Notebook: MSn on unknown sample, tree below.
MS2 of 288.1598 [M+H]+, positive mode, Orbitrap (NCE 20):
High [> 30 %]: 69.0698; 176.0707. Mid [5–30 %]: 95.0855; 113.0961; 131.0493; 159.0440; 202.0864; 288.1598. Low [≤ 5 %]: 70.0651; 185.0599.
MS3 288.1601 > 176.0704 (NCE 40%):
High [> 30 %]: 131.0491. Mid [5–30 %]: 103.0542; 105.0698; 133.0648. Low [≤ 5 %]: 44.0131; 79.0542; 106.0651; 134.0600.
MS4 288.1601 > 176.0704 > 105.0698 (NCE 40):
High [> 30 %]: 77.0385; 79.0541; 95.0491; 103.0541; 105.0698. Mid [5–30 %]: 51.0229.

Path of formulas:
C17H22NO3+ -(C7H12O)-> C10H10NO2+ -(C2HNO2)-> C8H9+
Question: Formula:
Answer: C17H21NO3
Question: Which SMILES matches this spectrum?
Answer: C1(NC(=O)Cc2coc3ccccc23)CC(C)OC(C)C1
